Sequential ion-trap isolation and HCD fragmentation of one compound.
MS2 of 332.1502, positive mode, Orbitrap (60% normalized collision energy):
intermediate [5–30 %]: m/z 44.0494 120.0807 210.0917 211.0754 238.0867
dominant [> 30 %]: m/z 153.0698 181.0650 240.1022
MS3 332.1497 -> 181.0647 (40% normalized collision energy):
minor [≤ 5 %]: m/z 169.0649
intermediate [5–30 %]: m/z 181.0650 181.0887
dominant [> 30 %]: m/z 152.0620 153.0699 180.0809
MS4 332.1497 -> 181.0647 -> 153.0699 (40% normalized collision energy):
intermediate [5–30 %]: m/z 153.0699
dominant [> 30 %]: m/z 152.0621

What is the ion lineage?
C18H22NO5+ -(C5H13NO4)-> C13H9O+ -(CO)-> C12H9+
Which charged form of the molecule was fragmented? [M+H]+. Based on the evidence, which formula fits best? C18H21NO5. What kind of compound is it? Alkaloids and derivatives > Amaryllidaceae alkaloids > Tazettine-type amaryllidaceae alkaloids. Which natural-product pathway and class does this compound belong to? Alkaloids / Tyrosine alkaloids. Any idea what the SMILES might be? COC1C=CC23c4cc5c(cc4COC2(O)CN(C)C3C1)OCO5. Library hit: Tazettine. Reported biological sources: Lycoris radiata, Hippeastrum puniceum, Narcissus tazetta, Ungernia vvedenskyi, among others.
